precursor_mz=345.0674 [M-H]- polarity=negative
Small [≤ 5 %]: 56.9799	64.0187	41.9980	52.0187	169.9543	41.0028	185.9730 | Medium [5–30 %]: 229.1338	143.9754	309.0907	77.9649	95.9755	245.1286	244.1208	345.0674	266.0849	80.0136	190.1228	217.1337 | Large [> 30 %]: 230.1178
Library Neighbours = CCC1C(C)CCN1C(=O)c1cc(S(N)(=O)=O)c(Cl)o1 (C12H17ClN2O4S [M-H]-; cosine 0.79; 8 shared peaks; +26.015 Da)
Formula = C14H19ClN2O4S
Precursor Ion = C14H18ClN2O4S-
Fragments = 309.0907 C14H17N2O4S-, 266.0849 C13H16NO3S-, 230.1178 C14H16NO2-, 143.9754 C4H2NO3S-, 77.9649 NO2S-
Smiles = CC(NC(=O)c1cc(S(N)(=O)=O)c(Cl)o1)C1CC2CCC1C2
Instrument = Orbitrap ID-X
Collision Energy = NCE 30%
